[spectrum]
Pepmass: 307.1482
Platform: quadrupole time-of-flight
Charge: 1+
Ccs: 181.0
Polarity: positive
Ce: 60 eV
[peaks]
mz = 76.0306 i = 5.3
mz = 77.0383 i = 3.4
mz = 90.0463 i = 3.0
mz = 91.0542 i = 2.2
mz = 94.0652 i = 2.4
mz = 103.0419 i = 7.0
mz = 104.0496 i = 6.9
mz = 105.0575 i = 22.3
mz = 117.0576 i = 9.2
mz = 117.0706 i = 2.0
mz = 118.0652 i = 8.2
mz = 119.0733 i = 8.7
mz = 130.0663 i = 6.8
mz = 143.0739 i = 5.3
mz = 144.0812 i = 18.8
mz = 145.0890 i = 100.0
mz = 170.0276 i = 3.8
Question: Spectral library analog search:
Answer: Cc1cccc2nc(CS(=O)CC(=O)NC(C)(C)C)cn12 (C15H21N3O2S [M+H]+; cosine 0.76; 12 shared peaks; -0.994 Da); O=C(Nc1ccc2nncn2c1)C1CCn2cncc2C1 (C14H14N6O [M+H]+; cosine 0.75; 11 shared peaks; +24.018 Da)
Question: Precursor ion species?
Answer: [M+H]+
Question: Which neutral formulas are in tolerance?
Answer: C16H22N2O2S (+2.4 ppm), C15H27ClO2S (-3.6 ppm), C15H24ClFO3 (+3.7 ppm), C17H23O3P (+8.0 ppm); 32 CHNOPSFCl formulas within 10 ppm
Question: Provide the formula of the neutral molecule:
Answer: C16H22N2O2S
Question: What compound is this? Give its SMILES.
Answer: CCS(=O)(=O)c1ccc(N2CCC(N3CC=CC3)C2)cc1
Question: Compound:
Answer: 1-{1-[4-(ethanesulfonyl)phenyl]pyrrolidin-3-yl}-2,5-dihydro-1H-pyrrole
